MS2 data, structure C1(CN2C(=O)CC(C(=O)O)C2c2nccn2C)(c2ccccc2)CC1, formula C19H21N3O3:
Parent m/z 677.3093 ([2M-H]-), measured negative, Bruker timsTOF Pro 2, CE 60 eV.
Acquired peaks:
BIG PEAKS (30-100%): [121.0773, 338.1508]
MID-SIZE PEAKS (5-30%): [80.0363, 81.0452]
SMALL PEAKS (0-5%): [106.0520, 228.1046, 294.1626]
CCS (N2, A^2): 254.4
